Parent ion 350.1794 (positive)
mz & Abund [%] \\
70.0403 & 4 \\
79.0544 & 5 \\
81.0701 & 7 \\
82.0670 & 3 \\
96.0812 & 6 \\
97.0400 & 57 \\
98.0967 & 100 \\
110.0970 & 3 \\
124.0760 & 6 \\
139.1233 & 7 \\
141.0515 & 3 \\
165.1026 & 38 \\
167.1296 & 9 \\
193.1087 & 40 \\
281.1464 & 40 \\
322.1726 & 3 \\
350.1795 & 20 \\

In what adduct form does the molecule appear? [M+H]+. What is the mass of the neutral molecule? 349.1714. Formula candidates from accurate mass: C12H27N7OS2 (+0.8 ppm), C17H21F2N5O (+2.0 ppm), C17H24FN5S (-4.4 ppm), C19H24FNO4 (+9.1 ppm), C16H29Cl2N3O (+9.6 ppm); 37 CHNOPSFCl formulas within 10 ppm. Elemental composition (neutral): C17H21F2N5O. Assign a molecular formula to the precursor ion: C17H22F2N5O+. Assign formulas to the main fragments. 281.1464 C15H19F2N2O+, 98.0967 C6H12N+, 97.0400 C4H5N2O+. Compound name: N-[2-(3,4-difluorophenyl)ethyl]-4-[(1H-1,2,3-triazol-1-yl)methyl]piperidine-1-carboxamide. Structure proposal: O=C(NCCc1ccc(F)c(F)c1)N1CCC(Cn2ccnn2)CC1. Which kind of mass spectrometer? Bruker timsTOF Pro 2. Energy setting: stepped 20/40/60 eV. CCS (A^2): 170.9.
